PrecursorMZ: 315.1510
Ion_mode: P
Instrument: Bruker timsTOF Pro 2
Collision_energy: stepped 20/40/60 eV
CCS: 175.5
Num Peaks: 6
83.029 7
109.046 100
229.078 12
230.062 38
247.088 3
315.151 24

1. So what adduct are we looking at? [M+H]+
2. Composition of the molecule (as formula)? C18H19FN2O2
3. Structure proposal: O=C(NC1CCCC1)c1cccnc1OCc1ccccc1F
